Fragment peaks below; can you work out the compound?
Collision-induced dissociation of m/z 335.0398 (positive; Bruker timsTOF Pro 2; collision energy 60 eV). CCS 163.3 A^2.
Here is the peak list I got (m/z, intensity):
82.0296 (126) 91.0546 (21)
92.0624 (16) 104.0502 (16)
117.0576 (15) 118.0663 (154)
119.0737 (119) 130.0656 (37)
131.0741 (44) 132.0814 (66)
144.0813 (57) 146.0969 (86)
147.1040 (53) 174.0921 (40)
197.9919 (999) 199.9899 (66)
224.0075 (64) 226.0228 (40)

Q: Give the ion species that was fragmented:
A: [M+H]+
Q: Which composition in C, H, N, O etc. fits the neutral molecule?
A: C15H15BrN2O2
Q: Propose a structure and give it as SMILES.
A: Cc1cc(Br)c2c(c1)CCCN2C(=O)Cc1ccon1
